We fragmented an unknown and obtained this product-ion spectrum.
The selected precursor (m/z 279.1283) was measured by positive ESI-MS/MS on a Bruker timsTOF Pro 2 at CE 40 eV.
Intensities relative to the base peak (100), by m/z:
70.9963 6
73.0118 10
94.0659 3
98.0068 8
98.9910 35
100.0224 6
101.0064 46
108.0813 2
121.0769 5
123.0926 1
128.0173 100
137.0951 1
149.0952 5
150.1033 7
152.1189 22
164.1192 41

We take [M+H]+, so the intact neutral weighs 279.1283 - 1.0073 = 278.1210 Da.
Formula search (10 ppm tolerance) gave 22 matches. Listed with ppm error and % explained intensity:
C10H19FN4O2S -0.9 ppm, 100%
C11H23N2O2PS -2.7 ppm, 100%
C13H18N4OS +3.2 ppm, 100%
Result: C13H18N4OS (+3.2 ppm, RDBE 7). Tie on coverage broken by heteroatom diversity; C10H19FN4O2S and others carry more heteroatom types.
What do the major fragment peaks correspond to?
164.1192 C9H14N3+, loss of C4H5NOS
152.1189 C8H14N3+, loss of C5H5NOS
150.1033 C8H12N3+, loss of C5H7NOS
128.0173 C5H6NOS+, loss of C8H13N3
121.0769 C7H9N2+, loss of C6H10N2OS
100.0224 C4H6NS+, loss of C9H13N3O
98.9910 C4H3OS+, loss of C9H16N4
98.0068 C4H4NS+, loss of C9H15N3O
So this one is 4-ethyl-N-[(3-methoxy-1,2-thiazol-4-yl)methyl]-N,6-dimethylpyrimidin-2-amine, C13H18N4OS, with SMILES CCc1cc(C)nc(N(C)Cc2csnc2OC)n1.
